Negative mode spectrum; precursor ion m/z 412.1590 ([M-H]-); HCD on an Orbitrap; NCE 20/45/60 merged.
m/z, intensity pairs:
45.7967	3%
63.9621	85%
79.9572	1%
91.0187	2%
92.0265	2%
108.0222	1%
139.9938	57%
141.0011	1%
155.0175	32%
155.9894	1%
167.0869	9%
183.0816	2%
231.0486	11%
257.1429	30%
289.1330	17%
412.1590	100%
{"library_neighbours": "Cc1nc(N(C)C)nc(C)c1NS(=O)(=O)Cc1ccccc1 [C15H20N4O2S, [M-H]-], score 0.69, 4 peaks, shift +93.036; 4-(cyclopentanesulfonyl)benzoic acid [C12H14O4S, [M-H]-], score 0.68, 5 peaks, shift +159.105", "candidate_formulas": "C15H29ClFN5O3S (-0.2 ppm), C23H27NO4S (+0.5 ppm), C21H29F2NOS2 (+1.0 ppm), C16H27N7O2S2 (-1.2 ppm); 59 CHNOPSFCl formulas within 5 ppm", "formula": "C23H27NO4S", "fragments": "155.0175 C7H7O2S-, 139.9938 C6H4O2S-, 63.9621 O2S-", "groups": "amide, sulfone, benzene ring", "smiles": "CC1(CNC(=O)c2cccc(S(=O)(=O)Cc3ccccc3)c2)CCOC1C1CC1"}
